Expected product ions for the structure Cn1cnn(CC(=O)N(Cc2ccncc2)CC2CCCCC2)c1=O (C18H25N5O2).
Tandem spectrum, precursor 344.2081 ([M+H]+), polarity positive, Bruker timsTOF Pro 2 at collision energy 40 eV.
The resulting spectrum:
MZ: 112.051,204.163,107.061,121.076,248.114,92.050,109.076,203.155,93.057,131.061,80.049,135.092,160.113,217.170,344.207,247.107,97.101,100.051,139.062,230.105
Abundance: 100,84,45,19,17,12,7,6,6,5,4,4,4,4,4,3,2,2,2,2
ion: C4H6N3O+,C13H20N2+,C6H7N2+,C7H9N2+,C11H14N5O2+,C6H6N+,C6H9N2+,C13H19N2+,C6H7N+,C8H7N2+,C5H6N+,C8H11N2+,C11H14N+,C14H21N2+,C18H26N5O2+,C11H13N5O2+,C7H13+,C3H6N3O+,C5H7N4O+,C11H12N5O+
CCS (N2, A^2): 186.6
